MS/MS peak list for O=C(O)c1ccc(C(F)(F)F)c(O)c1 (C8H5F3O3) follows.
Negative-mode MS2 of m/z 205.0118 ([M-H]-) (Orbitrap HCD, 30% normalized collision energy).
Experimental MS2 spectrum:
# dominant
161.021 [C7H4F3O-]
# intermediate
119.013 [C7H3O2-]; 121.009 [C7H2FO-]; 139.020 [C7H4FO2-]; 141.015 [C7H3F2O-]; 205.011 [C8H4F3O3-]
# minor
93.014; 185.005 [C8H3F2O3-]
